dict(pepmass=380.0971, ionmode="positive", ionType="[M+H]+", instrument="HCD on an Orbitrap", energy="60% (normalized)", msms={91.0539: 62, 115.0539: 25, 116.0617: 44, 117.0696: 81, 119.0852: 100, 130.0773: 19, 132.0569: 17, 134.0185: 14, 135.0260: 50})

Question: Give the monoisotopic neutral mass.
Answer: 379.0912
Question: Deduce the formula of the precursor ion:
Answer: C18H22NO4S2+
Question: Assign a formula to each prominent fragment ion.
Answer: 135.0260 C8H7S+, 119.0852 C9H11+, 117.0696 C9H9+, 116.0617 C9H8+, 91.0539 C7H7+
Question: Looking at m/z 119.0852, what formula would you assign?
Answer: C9H11+
Question: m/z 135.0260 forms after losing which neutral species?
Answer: C10H15NO4S
Question: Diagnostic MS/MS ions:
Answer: 91.0539 = benzyl/tropylium
Question: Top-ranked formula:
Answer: C18H21NO4S2
Question: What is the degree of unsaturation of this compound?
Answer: 9
Question: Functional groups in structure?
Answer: sulfone, sulfonamide, benzene ring
Question: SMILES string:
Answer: Cc1ccc(CCS(=O)(=O)NC2CS(=O)(=O)Cc3ccccc32)cc1
